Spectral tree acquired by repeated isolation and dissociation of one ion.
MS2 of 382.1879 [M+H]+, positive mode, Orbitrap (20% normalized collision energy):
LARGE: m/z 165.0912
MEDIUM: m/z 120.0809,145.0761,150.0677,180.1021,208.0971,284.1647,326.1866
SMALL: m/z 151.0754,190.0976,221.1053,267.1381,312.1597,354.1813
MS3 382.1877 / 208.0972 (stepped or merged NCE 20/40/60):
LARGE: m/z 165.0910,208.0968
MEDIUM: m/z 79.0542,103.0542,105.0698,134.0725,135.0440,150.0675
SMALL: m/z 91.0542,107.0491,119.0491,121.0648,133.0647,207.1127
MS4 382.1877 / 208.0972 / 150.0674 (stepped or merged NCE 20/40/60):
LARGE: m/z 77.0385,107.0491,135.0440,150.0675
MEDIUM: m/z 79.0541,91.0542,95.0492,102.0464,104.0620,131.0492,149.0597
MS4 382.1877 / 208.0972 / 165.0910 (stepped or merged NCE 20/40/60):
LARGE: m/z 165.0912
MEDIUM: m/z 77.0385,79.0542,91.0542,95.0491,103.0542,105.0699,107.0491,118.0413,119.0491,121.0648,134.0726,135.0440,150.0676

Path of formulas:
C20H24N5O3+, minus C9H10N4 gives C11H14NO3+, minus C2H4NO gives C9H10O2+
C20H24N5O3+, minus C9H10N4 gives C11H14NO3+, minus CHNO gives C10H13O2+
1. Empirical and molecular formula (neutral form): C20H23N5O3
2. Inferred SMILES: COc1ccc(CCNC(=O)C(Cc2ccccc2)n2cnnn2)cc1OC
